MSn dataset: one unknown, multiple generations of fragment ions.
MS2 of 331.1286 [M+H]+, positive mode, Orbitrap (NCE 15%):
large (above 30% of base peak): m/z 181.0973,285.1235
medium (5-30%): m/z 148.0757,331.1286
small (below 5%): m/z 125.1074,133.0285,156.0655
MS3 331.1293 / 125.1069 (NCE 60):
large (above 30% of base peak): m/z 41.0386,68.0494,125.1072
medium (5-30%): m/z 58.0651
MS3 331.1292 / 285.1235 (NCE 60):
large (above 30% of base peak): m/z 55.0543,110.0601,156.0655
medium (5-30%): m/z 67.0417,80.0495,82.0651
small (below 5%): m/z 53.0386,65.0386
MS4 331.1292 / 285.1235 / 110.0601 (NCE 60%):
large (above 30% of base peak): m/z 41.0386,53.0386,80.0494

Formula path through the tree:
C17H19N2O5+, minus C10H6O5 gives C7H13N2+
C17H19N2O5+, minus CH2O2 gives C16H17N2O3+, minus C10H9NO2 gives C6H8NO+
{"formula": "C17H18N2O5", "smiles": "CCCc1nc(C(=O)N2CCOc3ccccc3C2C(=O)O)co1"}
